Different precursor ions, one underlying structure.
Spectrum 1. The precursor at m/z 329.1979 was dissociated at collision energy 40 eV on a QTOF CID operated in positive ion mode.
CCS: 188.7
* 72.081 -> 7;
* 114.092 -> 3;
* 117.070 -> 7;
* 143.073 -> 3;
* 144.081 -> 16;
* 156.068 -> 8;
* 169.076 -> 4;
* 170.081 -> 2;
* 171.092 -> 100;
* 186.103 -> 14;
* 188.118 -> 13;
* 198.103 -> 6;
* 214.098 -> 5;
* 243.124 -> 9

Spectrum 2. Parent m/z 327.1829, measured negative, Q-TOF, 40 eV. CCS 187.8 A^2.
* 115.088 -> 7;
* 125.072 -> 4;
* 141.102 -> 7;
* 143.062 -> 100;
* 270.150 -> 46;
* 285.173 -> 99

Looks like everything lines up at 328.1906 from 329.1979 as [M+H]+; 328.1902 from 327.1829 as [M-H]- neutral.
Q: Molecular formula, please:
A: C18H24N4O2
Q: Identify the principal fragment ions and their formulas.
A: from the [M+H]+ precursor, 243.124 C13H15N4O+, 188.118 C11H14N3+, 186.103 C11H12N3+, 171.092 C11H11N2+, 156.068 C10H8N2+
Q: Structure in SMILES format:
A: CC(=O)NC(C(=O)NC(C)c1ccc(-n2ccnc2)cc1)C(C)C
Q: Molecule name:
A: 2-acetamido-N-[(1S)-1-[4-(1H-imidazol-1-yl)phenyl]ethyl]-3-methylbutanamide
